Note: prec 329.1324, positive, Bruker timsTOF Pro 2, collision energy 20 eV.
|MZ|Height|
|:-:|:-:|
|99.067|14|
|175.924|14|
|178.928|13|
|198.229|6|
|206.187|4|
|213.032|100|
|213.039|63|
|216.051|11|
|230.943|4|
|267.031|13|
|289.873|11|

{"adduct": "[M+H]+", "formula": "C18H20N2O2S", "smiles": "CC(NC(=O)c1ccccc1Sc1ccccc1)C(=O)N(C)C"}
